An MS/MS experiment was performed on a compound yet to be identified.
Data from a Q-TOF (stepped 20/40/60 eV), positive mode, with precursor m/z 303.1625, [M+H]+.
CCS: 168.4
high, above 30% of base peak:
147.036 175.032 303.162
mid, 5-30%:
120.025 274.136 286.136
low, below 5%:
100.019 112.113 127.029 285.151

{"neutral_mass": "302.1543", "precursor_ion": "C16H20FN4O+", "fragments": "286.136 C16H17FN3O+, 274.136 C15H17FN3O+, 175.032 C9H4FN2O+, 147.036 C8H4FN2+", "neutral_losses": "H3N (ammonia) to 286.136", "formula": "C16H19FN4O", "rdbe": "9", "groups": "amide; primary amine; benzene ring; piperidine; aryl fluoride", "smiles": "CC(N)C1CCCN(C(=O)c2cc(F)cc3nccnc23)C1"}
